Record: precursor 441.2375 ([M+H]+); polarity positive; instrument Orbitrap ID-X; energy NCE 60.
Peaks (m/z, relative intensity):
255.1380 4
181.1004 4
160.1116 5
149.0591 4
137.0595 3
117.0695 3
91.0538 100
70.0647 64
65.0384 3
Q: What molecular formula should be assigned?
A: C25H32N2O5
Q: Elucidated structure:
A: CCOc1ccc(CCNC(=O)C2CCCN2C(=O)OCc2ccccc2)cc1OCC
Q: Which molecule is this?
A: BENZYL 2-{[2-(3,4-DIETHOXYPHENYL)ETHYL]CARBAMOYL}PYRROLIDINE-1-CARBOXYLATE
